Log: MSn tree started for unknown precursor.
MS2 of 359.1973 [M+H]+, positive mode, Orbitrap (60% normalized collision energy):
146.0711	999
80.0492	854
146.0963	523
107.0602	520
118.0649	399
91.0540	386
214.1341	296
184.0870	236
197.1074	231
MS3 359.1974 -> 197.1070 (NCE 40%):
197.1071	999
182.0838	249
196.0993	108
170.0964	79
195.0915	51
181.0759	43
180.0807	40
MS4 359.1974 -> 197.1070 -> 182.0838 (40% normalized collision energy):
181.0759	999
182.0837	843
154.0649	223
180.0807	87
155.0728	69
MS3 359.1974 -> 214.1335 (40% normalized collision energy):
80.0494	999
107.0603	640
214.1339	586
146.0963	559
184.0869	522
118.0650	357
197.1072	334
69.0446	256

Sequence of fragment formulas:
C21H23N6+ -(C8H10N4)-> C13H13N2+ -(CH3)-> C12H10N2+
C21H23N6+ -(C8H7N3)-> C13H16N3+
formula: C21H22N6
smiles: c1ccc(-n2ncc(NCc3ncnn3-c3ccccc3)c2CC)c(C)c1
